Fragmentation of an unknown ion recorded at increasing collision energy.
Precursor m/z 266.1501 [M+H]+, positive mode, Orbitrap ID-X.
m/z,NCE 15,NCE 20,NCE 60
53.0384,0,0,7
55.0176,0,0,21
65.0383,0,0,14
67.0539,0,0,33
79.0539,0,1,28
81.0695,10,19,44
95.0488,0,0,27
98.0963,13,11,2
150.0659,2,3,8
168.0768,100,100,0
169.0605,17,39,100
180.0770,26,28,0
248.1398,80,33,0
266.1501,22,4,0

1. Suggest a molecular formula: C13H19N3O3
2. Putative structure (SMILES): [nH]1nc(C)c(C)c(C(=O)NCC2CCCC2O)c1=O
